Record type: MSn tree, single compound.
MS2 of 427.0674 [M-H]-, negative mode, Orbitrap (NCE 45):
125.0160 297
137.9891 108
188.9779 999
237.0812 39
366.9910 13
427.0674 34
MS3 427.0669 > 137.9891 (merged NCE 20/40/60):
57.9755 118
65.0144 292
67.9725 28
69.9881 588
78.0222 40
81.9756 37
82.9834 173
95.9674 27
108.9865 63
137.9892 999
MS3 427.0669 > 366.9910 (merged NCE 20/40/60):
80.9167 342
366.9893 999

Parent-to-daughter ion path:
C17H20ClN4O3S2- -(H12O3)-> C17H8ClN4S2-
Question: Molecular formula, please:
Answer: C17H21ClN4O3S2
Question: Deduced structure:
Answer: Cc1c(Cl)cccc1S(=O)(=O)Nc1nc(CC(=O)N2CCN(C)CC2)cs1
